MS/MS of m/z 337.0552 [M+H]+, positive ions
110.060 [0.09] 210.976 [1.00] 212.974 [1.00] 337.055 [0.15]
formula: C15H17BrN2O2
smiles: Cc1cc(C(=O)NCc2nc(C)c(C)o2)c(C)cc1Br
instrument: Bruker timsTOF Pro 2
collision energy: 20 eV
ccs: 174.7
